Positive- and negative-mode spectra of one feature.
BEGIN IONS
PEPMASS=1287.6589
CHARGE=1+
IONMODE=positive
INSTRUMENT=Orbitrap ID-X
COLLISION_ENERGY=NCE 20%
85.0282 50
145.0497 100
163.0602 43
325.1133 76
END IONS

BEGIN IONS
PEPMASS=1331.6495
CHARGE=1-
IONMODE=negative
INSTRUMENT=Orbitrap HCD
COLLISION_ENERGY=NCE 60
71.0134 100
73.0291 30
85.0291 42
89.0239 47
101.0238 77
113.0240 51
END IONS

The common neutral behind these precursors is 1286.6516 from 1287.6589 as [M+H]+, 1286.6513 from 1331.6495 as [M+HCOO]-.
Molecular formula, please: C60H102O29
Which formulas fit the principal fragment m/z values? from the [M+HCOO]- precursor, 113.0240 C5H5O3-; 101.0238 C4H5O3-; 89.0239 C3H5O3-; 85.0291 C4H5O2-; 71.0134 C3H3O2-
In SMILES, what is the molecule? CC(CCC(OC1OC(COC2OC(CO)C(O)C(O)C2O)C(O)C(O)C1OC1OC(CO)C(O)C(O)C1O)C(C)(C)O)C1CCC2(C)C3CC=C4C(CCC(OC5OC(COC6OC(CO)C(O)C(O)C6O)C(O)C(O)C5O)C4(C)C)C3(C)C(O)CC12C
Identity: Mogroside V
Source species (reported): Siraitia grosvenorii, Siraitia siamensis
